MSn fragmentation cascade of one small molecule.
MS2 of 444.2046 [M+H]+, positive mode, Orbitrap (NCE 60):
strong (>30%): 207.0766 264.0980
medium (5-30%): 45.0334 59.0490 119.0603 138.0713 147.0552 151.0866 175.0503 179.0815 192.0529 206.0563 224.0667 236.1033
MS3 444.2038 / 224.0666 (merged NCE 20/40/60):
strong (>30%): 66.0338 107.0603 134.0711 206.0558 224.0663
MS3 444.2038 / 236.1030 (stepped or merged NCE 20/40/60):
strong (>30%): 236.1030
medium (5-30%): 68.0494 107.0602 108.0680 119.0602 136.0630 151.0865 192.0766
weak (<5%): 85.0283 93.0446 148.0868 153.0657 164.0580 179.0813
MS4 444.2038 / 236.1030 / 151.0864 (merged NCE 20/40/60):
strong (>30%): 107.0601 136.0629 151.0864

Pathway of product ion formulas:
C22H27FN5O4+, minus C11H13FN2O gives C11H14N3O3+
What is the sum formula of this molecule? C22H26FN5O4
Structure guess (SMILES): COCCn1c(C(=O)N2CCN(c3ccccc3F)CC2)cc2c(=O)n(C)c(=O)n(C)c21
